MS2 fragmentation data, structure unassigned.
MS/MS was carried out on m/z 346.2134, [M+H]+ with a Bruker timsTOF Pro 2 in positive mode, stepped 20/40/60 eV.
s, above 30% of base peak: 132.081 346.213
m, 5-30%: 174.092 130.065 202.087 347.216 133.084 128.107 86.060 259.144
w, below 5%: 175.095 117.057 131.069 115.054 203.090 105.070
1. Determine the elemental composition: C19H27N3O3
2. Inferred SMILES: CC(=O)N1Cc2ccccc2CC1C(=O)NC(C)CN1CCOCC1
